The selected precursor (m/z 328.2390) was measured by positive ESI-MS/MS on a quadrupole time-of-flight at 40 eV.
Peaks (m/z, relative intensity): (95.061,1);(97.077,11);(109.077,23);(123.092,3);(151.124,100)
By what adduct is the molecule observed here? [M+H]+. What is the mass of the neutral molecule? 327.2311. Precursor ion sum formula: C20H30N3O+. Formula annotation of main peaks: 151.124 C9H15N2+, 123.092 C7H11N2+, 97.077 C5H9N2+. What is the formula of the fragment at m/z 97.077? C5H9N2+. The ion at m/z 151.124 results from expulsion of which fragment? C11H15NO. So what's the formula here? C20H29N3O. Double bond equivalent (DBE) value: 8. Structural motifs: methoxy; tertiary amine; benzene ring; pyrazole. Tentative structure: COc1cccc2c1CCN(Cc1cn(C)nc1C(C)(C)C)CC2.
